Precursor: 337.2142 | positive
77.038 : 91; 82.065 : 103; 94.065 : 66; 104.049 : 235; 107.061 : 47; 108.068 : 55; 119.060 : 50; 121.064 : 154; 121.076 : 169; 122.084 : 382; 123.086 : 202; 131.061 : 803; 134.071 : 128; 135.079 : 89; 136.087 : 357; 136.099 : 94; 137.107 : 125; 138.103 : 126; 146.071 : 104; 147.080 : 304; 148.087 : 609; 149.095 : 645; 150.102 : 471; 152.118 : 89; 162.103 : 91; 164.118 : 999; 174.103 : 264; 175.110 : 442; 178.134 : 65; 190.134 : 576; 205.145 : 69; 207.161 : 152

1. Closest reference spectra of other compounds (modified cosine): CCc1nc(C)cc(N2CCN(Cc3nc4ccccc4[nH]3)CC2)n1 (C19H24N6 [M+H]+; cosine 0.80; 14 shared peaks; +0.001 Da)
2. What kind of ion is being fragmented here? [M+H]+
3. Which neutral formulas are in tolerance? C16H33FN2S2 (0.0 ppm), C19H24N6 (+2.0 ppm), C15H29FN2O5 (+2.6 ppm); 25 CHNOPSFCl formulas within 10 ppm
4. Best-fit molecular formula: C19H24N6
5. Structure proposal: CC(C)c1cc(N2CCN(Cc3nc4ccccc4[nH]3)CC2)ncn1
6. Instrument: Bruker timsTOF Pro 2
7. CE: 60 eV
8. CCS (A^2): 190.7
